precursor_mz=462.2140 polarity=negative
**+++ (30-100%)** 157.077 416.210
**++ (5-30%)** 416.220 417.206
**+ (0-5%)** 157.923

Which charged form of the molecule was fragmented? [M+HCOO]-
Candidate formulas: C24H27N5O2 (-1.6 ppm), C18H31F4NO5 (+4.7 ppm), C14H34ClFN7O2P (-6.3 ppm); 82 CHNOPSFCl formulas within 10 ppm
Composition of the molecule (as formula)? C24H27N5O2
Assign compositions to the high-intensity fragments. 416.210 C24H26N5O2-; 157.077 C10H9N2-
In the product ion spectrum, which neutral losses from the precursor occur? CH2O2 (formic acid from the adduct) to 416.210
Annotated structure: Cc1ccn(-c2cccc(C(=O)N3CCN(CC(=O)NCc4ccccc4)CC3)c2)n1
What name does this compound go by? N-benzyl-2-{4-[3-(3-methyl-1H-pyrazol-1-yl)benzoyl]piperazin-1-yl}acetamide
MS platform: Bruker timsTOF Pro 2
Energy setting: 20/40/60 eV combined
Collision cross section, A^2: 212.5
